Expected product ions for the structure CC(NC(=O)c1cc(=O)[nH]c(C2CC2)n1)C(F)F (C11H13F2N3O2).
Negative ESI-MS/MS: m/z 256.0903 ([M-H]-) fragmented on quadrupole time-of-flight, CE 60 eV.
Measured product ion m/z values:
66.035(100) / 160.051(97) [C8H6N3O-] / 93.046(51) [C5H5N2-] / 149.036(50) [C7H5N2O2-] / 65.999(31) / 135.056(30) [C7H7N2O-] / 133.040(29) [C7H5N2O-] / 132.032(25) [C7H4N2O-]
